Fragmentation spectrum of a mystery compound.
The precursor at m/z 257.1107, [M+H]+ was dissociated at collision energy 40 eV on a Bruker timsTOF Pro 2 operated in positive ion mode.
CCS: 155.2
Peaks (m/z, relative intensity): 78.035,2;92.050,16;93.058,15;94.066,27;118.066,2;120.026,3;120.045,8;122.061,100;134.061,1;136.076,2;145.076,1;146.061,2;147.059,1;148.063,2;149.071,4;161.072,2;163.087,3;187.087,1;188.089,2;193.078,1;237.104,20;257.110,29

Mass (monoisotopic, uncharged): 256.1023. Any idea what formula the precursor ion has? C12H15F2N2O2+. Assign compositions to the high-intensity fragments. 237.104 C12H14FN2O2+; 122.061 C7H8NO+; 94.066 C6H8N+. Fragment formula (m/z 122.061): C7H8NO+. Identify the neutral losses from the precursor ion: FH (hydrogen fluoride) to 237.104. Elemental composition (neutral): C12H14F2N2O2. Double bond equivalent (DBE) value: 6. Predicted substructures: amide; pyridine. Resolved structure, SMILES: Cc1ccc(C(=O)N2CCOCC(F)(F)C2)cn1.
